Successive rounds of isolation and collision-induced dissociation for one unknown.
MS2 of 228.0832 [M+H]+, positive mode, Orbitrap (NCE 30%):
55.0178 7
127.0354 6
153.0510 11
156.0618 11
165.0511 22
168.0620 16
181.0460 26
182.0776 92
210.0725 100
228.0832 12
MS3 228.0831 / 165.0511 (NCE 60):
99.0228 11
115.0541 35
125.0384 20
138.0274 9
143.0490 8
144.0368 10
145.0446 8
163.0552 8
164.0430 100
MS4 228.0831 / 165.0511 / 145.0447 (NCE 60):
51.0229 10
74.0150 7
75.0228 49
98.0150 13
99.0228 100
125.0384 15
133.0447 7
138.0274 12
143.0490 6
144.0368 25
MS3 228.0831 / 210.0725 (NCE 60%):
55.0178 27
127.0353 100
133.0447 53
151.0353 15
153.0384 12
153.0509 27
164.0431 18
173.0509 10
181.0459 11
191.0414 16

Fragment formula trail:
C11H12F2NO2+, minus CH5NO2 gives C10H7F2+, minus FH gives C10H6F+
C11H12F2NO2+, minus H2O gives C11H10F2NO+
FORMULA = C11H11F2NO2
SMILES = O=C(O)C1CNCC1c1ccc(F)cc1F
NAME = (3S,4R)-4-(2,4-DIFLUOROPHENYL)PYRROLIDINE-3-CARBOXYLIC ACID
